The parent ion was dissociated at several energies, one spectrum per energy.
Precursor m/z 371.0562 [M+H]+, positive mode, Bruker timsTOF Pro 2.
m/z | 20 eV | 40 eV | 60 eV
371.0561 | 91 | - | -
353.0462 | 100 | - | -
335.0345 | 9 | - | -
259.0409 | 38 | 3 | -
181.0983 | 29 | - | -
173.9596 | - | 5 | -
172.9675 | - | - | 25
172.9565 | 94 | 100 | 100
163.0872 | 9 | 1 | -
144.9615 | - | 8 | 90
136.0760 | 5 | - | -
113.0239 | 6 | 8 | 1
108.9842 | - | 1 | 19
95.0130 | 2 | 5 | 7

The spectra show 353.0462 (C16H15Cl2N2O3+) as the strongest signal at low energy, with 172.9565 (C7H3Cl2O+) taking its place at high energy.
FORMULA	C16H16Cl2N2O4
SMILES	O=C(c1cccc(Cl)c1Cl)N1CCN(C(=O)C2(C(=O)O)CC2)CC1
